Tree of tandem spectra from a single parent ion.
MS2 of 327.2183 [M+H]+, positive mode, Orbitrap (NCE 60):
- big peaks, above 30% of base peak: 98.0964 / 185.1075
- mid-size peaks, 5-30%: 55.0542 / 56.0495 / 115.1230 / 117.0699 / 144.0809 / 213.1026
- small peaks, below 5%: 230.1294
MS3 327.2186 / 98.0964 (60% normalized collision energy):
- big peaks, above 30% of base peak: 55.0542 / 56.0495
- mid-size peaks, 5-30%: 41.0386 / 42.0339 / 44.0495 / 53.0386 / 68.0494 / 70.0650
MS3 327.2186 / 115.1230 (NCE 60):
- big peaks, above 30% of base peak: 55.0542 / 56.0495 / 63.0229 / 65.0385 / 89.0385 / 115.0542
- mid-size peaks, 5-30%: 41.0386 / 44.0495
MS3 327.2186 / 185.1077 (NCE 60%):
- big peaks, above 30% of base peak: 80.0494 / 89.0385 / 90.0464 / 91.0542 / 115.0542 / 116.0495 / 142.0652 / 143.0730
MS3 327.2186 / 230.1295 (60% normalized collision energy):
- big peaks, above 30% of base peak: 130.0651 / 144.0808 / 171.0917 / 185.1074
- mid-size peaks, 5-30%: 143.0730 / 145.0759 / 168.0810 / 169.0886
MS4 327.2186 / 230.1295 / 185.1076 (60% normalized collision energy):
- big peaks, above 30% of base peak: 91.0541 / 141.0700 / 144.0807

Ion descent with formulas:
C19H27N4O+, minus C13H15N3O gives C6H12N+
C19H27N4O+, minus C13H12N2O gives C6H15N2+
C19H27N4O+, minus C7H14N2O gives C12H13N2+
C19H27N4O+, minus C6H11N gives C13H16N3O+, minus CH3NO gives C12H13N2+
{"formula": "C19H26N4O", "smiles": "Cc1cc(C)n(-c2ccc(CC(=O)N3CC(CN)CC3C)cc2)n1"}
